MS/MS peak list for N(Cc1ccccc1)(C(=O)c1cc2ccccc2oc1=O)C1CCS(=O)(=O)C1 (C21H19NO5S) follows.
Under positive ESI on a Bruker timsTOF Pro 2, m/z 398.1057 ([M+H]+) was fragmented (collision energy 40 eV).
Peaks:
65.039 = 0.02; 91.055 = 1.00; 173.023 = 0.07; 219.047 = 0.02; 277.085 = 0.07
Ion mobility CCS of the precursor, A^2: 198.6
